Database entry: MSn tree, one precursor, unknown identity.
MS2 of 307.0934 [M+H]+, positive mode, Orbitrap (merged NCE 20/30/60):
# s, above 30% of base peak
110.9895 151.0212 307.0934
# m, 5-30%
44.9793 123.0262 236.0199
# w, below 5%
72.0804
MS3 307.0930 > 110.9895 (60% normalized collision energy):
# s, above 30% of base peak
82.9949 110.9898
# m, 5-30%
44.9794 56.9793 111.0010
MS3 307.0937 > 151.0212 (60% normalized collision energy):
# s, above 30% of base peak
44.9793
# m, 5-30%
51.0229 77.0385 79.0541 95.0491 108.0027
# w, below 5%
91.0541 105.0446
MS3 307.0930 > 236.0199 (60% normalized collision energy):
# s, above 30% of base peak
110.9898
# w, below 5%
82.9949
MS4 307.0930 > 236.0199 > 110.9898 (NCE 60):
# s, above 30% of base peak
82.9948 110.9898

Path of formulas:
C15H19N2OS2+ -(C7H12N2S)-> C8H7OS+
Write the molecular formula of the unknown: C15H18N2OS2. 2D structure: c1cccc(SC)c1C(=O)Nc1nc(C(C)(C)C)cs1.
